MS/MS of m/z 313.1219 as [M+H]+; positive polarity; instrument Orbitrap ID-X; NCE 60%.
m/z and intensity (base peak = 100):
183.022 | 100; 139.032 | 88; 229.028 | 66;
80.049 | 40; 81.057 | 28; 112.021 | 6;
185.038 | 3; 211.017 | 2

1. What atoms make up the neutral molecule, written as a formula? C14H20N2O4S
2. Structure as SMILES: CCOC(=O)c1nc2c(s1)CN(C(=O)OC(C)(C)C)CC2
